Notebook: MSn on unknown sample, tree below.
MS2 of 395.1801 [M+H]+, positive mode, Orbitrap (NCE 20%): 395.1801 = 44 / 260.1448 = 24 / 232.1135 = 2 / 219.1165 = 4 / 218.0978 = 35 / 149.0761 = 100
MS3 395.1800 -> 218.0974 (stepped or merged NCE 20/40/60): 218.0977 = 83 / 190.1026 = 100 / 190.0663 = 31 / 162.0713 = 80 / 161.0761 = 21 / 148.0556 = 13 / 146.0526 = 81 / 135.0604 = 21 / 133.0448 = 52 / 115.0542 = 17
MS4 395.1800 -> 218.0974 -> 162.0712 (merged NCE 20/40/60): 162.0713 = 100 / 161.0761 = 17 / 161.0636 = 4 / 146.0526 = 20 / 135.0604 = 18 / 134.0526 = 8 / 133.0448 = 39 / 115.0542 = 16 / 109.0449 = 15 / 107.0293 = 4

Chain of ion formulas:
C20H28FN2O3S+ -(C7H15NO2S)-> C13H13FNO+ -(C3H4O)-> C10H9FN+
Formula	C20H27FN2O3S
Smiles	O=C(N1CCC(N2CCS(=O)(=O)CC2)CC1)C1(c2cccc(F)c2)CCC1
